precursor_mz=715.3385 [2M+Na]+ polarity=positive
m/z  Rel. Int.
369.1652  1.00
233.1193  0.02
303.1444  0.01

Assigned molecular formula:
C16H22N6O3
What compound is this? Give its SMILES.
C1(c2noc(CCC(=O)N3CCOC(c4nc(CC)n[nH]4)C3)n2)CC1
Which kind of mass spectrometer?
Bruker timsTOF Pro 2
Collision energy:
20/40/60 eV combined
Collision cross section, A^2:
249.7
